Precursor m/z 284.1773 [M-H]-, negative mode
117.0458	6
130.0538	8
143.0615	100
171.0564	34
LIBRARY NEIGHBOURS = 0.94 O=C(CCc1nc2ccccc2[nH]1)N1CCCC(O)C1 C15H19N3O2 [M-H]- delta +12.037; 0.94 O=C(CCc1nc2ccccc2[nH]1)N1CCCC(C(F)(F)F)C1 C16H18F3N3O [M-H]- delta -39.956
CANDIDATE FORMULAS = C9H25ClFN7 (+0.6 ppm), C17H23N3O (+1.6 ppm), C14H24FN3O2 (-2.4 ppm), C7H21F2N9O (+3.0 ppm); 10 CHNOPSFCl formulas within 10 ppm
FORMULA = C17H23N3O
SMILES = C1(CC)CCCCN1C(=O)CCc1nc2ccccc2[nH]1
INSTRUMENT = Bruker timsTOF Pro 2
COLLISION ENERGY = 40 eV
CCS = 167.9
